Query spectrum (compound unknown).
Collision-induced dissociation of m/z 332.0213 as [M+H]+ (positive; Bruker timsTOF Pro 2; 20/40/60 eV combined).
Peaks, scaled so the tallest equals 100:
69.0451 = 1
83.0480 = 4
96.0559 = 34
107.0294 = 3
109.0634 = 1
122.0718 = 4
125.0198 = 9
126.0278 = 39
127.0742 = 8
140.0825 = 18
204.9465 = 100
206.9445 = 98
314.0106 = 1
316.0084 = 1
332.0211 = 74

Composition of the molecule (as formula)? C12H12BrF2N3O. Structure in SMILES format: OCCn1ccc(NCc2c(F)cc(Br)cc2F)n1.
